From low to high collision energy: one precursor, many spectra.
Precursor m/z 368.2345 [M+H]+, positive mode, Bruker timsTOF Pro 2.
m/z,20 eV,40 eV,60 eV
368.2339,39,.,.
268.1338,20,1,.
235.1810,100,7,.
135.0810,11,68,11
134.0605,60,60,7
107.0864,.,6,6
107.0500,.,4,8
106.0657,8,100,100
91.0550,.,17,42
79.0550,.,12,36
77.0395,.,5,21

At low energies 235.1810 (C14H23N2O+) dominates the spectrum; 106.0657 (C7H8N+) does so at high energies.
{"formula": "C22H29N3O2", "smiles": "CCOc1ccccc1CN1CCN(C(=O)c2cc[nH]c2C2CC2)C(C)C1"}
